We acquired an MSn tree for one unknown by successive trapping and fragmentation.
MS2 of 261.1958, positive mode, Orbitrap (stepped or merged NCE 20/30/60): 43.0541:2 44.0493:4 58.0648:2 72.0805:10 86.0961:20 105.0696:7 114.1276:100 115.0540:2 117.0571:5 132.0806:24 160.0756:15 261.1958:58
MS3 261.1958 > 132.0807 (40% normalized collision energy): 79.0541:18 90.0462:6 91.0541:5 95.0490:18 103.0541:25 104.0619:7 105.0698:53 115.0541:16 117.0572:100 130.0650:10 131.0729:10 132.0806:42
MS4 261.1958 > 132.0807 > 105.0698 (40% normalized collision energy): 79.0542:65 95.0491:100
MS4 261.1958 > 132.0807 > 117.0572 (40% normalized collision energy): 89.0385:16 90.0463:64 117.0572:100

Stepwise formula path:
C16H25N2O+ -(C7H15NO)-> C9H10N+ -(CHN)-> C8H9+
C16H25N2O+ -(C7H15NO)-> C9H10N+ -(CH3)-> C8H7N+
Fragmented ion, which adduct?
[M+H]+
Chemical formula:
C16H24N2O
Proposed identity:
ropinirole
Proposed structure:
CCCN(CCC)CCc1cccc2c1CC(=O)N2
